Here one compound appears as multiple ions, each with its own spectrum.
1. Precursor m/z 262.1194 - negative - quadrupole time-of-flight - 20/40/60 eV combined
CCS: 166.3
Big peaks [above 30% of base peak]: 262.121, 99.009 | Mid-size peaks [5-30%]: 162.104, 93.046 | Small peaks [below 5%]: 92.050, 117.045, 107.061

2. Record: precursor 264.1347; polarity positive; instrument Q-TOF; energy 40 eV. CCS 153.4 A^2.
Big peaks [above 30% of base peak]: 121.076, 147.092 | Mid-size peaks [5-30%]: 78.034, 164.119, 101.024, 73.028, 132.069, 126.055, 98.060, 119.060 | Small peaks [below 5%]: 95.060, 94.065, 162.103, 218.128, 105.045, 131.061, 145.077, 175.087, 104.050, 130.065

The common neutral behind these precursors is 263.1267 from 262.1194 as [M-H]-, 263.1274 from 264.1347 as [M+H]+.
1. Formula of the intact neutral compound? C13H17N3O3
2. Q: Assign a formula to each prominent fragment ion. from the [M+H]+ precursor, 164.119 C9H14N3+; 147.092 C9H11N2+; 121.076 C7H9N2+; 101.024 C4H5O3+; 78.034 C5H4N+
3. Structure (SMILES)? O=C(O)CCC(=O)N1CCN(c2ccccn2)CC1
